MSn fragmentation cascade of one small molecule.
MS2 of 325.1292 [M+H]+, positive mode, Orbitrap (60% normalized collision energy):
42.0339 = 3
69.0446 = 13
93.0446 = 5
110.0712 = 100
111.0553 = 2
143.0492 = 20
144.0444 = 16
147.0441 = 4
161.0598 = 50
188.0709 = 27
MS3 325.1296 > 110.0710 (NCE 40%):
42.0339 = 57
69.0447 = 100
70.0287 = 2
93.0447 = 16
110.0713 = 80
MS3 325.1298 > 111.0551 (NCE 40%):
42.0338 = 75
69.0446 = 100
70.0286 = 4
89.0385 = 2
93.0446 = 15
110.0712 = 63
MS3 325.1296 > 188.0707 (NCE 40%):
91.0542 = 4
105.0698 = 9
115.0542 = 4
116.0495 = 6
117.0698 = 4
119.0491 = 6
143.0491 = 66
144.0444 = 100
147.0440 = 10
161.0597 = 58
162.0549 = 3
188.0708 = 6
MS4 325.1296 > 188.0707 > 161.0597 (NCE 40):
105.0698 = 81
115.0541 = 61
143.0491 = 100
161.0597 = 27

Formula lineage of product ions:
C17H17N4O3+ -(C12H9NO3)-> C5H8N3+
C17H17N4O3+ -(C6H7N3O)-> C11H10NO2+ -(CHN)-> C10H9O2+
Formula: C17H16N4O3
Smiles: Cc1ccc2c(c1)C(=O)N(C(C)C(=O)Nc1ccnc(C)n1)C2=O
